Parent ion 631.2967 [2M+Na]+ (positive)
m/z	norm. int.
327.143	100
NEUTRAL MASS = 304.1535
FORMULA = C15H20N4O3
PRECURSOR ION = C30H40N8NaO6+
FRAGMENTS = 327.143 C15H20N4NaO3+
RDBE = 8
INSTRUMENT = Bruker timsTOF Pro 2
COLLISION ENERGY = 40 eV
CCS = 248.8
